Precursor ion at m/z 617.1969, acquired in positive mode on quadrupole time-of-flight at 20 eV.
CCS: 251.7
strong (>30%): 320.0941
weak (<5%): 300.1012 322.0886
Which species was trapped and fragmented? [2M+Na]+. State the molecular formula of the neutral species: C14H19NO4S. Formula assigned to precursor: C28H38N2NaO8S2+.
